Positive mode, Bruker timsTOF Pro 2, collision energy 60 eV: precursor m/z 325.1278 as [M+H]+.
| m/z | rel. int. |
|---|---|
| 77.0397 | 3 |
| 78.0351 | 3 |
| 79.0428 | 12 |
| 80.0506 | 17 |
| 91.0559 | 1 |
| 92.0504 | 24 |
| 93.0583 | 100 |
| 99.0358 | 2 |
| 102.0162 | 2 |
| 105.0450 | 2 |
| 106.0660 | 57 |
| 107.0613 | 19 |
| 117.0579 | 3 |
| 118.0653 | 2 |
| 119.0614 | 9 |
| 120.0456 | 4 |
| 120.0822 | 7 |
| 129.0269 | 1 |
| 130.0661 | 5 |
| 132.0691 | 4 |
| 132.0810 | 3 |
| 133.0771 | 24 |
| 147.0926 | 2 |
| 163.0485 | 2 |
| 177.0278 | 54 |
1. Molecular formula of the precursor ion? C15H16F3N4O+
2. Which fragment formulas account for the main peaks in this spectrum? 177.0278 C6H4F3N2O+, 120.0456 C7H6NO+
3. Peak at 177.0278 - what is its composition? C6H4F3N2O+
4. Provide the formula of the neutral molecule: C15H15F3N4O
5. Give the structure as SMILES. Cn1nc(C(=O)N(Cc2ccncc2)C2CC2)cc1C(F)(F)F
